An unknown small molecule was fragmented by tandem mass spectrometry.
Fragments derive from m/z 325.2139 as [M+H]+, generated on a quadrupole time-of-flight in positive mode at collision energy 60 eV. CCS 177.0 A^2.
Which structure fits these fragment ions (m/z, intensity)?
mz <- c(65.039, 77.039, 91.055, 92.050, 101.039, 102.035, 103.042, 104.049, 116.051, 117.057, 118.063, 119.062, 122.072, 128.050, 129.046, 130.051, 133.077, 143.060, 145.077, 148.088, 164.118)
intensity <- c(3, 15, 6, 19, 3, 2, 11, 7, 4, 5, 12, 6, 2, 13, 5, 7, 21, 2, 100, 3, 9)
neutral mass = 324.2062
precursor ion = C18H25N6+
fragments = 164.118 C9H14N3+, 145.077 C9H9N2+, 133.077 C8H9N2+, 129.046 C8H5N2+, 128.050 C9H6N+, 119.062 C7H7N2+, 116.051 C8H6N+, 77.039 C6H5+
formula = C18H24N6
smiles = CC(C)c1nc2n(n1)CC(NCc1nc3ccccc3n1C)CC2
